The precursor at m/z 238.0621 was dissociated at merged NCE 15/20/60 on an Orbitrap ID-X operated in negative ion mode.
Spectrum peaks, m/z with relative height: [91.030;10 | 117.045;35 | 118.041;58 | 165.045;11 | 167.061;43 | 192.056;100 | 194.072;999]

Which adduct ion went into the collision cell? [M-H]-
What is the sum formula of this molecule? C13H9N3O2
Which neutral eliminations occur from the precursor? CO2 (carbon dioxide) to 194.072; CH2O2 (formic acid (or H2O + CO)) to 192.056
Top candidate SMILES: O=C(O)c1cccnc1-n1cnc2ccccc21
Name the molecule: 2-(1H-benzimidazol-1-yl)nicotinic acid
